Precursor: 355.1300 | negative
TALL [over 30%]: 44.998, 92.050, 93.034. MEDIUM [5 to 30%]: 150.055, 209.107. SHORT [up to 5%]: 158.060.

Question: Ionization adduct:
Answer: [M+HCOO]-
Question: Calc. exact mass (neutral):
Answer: 310.1317
Question: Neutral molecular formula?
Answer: C18H18N2O3
Question: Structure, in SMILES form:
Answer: c1(OCC(=O)NC2CC(=O)N(c3ccccc3)C2)ccccc1
Question: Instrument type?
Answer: Orbitrap ID-X
Question: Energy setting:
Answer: 60% (normalized)
